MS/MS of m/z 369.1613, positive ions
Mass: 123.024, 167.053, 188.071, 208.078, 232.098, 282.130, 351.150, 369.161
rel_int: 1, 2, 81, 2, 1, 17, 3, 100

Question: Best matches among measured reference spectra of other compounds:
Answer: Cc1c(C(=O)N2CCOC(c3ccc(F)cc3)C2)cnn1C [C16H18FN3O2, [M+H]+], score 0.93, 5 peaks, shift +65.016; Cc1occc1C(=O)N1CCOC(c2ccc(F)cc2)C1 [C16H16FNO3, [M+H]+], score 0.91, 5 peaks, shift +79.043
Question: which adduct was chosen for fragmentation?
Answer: [M+H]+
Question: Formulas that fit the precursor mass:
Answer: C22H25O3P (-0.3 ppm), C23H25ClO2 (-0.8 ppm), C21H21FN2O3 (+1.1 ppm), C15H26ClFN2O5 (+7.1 ppm); 85 CHNOPSFCl formulas within 10 ppm
Question: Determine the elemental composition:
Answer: C21H21FN2O3
Question: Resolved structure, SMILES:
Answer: O=C1CCCc2cc(C(=O)N3CCOC(c4ccc(F)cc4)C3)ccc2N1
Question: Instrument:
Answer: Bruker timsTOF Pro 2
Question: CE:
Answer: 20 eV
Question: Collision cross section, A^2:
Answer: 286.3
